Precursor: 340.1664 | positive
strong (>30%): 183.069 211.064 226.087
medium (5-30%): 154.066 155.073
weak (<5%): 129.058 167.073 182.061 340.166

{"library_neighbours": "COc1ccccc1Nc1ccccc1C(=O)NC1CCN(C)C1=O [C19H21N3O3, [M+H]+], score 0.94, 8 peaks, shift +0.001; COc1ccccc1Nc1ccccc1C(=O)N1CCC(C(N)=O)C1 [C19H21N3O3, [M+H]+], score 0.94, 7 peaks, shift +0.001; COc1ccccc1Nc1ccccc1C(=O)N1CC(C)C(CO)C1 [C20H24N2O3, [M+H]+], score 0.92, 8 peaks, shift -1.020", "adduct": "[M+H]+", "formula": "C19H21N3O3", "groups": "amide; lactam; methoxy; aniline nitrogen; benzene ring", "smiles": "COc1ccccc1Nc1ccccc1C(=O)NC1CCC(=O)NC1", "instrument": "Bruker timsTOF Pro 2", "collision_energy": "20/40/60 eV combined", "ccs": "184.4"}
